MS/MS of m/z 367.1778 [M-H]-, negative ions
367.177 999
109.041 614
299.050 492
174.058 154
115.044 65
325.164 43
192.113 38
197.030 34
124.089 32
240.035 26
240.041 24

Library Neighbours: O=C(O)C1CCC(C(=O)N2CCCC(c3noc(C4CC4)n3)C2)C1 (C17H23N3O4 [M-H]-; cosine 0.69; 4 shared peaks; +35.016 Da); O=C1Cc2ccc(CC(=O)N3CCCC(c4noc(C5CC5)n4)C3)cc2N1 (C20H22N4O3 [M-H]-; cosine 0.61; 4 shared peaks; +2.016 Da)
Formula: C20H24N4O3
Fragments: 174.058 C10H8NO2-, 124.089 C6H10N3-, 115.044 C8H5N-, 109.041 C5H5N2O-
Groups: amide; benzene ring; piperidine
Smiles: CC(=O)Nc1ccc(CC(=O)N2CCCC(c3noc(C4CC4)n3)C2)cc1
Instrument: Bruker timsTOF Pro 2
Collision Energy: stepped 20/40/60 eV
Ccs: 186.2
